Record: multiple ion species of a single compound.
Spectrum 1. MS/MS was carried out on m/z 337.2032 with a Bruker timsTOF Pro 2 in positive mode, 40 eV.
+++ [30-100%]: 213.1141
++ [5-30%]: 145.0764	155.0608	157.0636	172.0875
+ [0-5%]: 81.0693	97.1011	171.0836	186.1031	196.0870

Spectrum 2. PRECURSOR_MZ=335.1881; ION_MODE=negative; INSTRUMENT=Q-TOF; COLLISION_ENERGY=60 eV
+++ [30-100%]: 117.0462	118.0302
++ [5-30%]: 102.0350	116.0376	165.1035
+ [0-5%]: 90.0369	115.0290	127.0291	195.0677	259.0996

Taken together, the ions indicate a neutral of 336.1959 from 337.2032 as [M+H]+; 336.1954 from 335.1881 as [M-H]-.
1. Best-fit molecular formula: C20H24N4O
2. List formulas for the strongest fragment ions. from the [M-H]- precursor, 102.0350 C7H4N-
3. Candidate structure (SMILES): C1CC(CC(=O)Nc2c(C)c(C)nn2-c2ccc(C#N)cc2)CC1C
4. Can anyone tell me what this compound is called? N-[1-(4-cyanophenyl)-3,4-dimethyl-1H-pyrazol-5-yl]-2-(3-methylcyclopentyl)acetamide
